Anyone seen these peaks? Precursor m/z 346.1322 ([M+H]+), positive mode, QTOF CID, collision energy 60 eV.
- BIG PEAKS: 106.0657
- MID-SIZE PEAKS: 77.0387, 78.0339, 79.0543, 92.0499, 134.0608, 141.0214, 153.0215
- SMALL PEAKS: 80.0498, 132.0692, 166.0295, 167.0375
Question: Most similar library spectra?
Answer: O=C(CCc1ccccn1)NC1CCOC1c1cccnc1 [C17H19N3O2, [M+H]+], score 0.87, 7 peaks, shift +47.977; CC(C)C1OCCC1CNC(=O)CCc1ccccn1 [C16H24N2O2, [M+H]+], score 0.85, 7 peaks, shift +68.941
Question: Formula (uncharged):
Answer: C18H20ClN3O2
Question: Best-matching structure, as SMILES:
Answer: O=C(CCc1cccnc1)Nc1cccc(Cl)c1N1CCOCC1
